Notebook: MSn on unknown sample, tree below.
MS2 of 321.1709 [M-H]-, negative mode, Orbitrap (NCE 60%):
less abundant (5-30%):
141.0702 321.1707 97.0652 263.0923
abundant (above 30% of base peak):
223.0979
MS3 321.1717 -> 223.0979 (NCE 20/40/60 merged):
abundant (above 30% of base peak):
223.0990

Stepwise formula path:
C19H21N4O- -(C6H10O)-> C13H11N4-
Which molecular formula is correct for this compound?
C19H22N4O
Which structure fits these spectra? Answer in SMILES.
Cc1c(-c2cccc(NC(=O)CC(C)(C)C)c2)nc2ncccn12
